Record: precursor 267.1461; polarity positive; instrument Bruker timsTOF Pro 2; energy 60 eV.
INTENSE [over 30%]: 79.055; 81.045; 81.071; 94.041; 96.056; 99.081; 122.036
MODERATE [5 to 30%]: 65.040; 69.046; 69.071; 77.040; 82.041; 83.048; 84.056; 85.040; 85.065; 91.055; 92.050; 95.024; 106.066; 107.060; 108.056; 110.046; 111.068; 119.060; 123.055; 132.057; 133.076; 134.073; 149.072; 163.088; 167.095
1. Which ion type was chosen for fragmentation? [M+H]+
2. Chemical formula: C12H18N4O3
3. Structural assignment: NC(=O)Cn1cc(NC(=O)C2(C)CCCOC2)cn1
